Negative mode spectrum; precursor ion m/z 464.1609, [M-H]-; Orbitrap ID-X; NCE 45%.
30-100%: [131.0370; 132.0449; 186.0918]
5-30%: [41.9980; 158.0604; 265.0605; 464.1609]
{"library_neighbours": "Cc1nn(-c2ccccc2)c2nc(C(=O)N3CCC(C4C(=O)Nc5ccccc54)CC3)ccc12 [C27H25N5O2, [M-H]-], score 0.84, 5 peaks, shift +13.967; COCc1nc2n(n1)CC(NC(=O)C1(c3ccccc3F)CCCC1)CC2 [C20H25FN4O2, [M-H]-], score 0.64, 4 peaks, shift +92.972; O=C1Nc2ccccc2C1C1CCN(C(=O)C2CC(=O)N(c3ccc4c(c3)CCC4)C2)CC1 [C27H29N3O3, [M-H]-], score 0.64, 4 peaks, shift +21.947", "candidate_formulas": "C20H33ClNO7P (-0.3 ppm), C28H23N3O4 (-1.5 ppm), C21H37ClNO2PS2 (-2.2 ppm), C28H26ClF2NO (+2.3 ppm); 119 CHNOPSFCl formulas within 5 ppm", "formula": "C28H23N3O4", "fragments": "265.0605 C15H9N2O3-; 186.0918 C12H12NO-; 158.0604 C10H8NO-; 132.0449 C8H6NO-; 131.0370 C8H5NO-; 41.9980 CNO-", "groups": "amide, lactam, imide, benzene ring, piperidine", "smiles": "N1C(=O)C(C2CCN(C(=O)c3cccc(N4C(=O)c5ccccc5C4=O)c3)CC2)c2ccccc21"}
